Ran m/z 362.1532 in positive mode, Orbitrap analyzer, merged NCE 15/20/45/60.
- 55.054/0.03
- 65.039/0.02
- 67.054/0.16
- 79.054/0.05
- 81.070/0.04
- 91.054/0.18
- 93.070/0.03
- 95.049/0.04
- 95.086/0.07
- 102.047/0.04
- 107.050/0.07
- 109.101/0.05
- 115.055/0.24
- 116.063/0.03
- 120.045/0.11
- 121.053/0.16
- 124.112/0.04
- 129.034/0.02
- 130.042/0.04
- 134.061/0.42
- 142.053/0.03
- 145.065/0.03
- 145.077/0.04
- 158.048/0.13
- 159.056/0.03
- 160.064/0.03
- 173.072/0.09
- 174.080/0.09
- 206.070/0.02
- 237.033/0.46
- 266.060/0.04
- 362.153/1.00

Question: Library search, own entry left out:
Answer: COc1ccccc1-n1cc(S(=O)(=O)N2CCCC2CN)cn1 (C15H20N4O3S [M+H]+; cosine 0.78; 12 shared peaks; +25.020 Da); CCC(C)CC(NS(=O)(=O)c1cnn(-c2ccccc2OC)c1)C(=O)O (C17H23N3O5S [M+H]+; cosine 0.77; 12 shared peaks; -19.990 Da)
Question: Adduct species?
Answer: [M+H]+
Question: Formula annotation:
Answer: C18H23N3O3S
Question: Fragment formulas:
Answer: 237.033 C10H9N2O3S+, 173.072 C10H9N2O+, 158.048 C9H6N2O+, 91.054 C7H7+, 67.054 C5H7+
Question: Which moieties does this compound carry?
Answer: methoxy, sulfonamide, benzene ring, pyrazole
Question: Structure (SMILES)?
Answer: COc1ccccc1-n1cc(S(=O)(=O)N2CC3(CCCCC3)C2)cn1
